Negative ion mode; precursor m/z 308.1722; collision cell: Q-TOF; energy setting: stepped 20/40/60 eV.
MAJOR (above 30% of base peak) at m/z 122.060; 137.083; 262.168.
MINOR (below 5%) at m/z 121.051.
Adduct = [M+HCOO]-
Neutral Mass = 263.1746
Candidate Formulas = C13H29NS2 (-0.6 ppm), C13H21N5O (-2.3 ppm), C10H22FN5O2 (-6.7 ppm), C13H26FNOS (+7.9 ppm), C11H26N3O2P (-8.6 ppm); 7 CHNOPSFCl formulas within 10 ppm
Formula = C13H21N5O
Fragments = 262.168 C13H20N5O-; 137.083 C6H9N4-; 122.060 C7H8NO-
Smiles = CC(NC(=O)Nc1cnc(N(C)C)nc1)C1CCC1
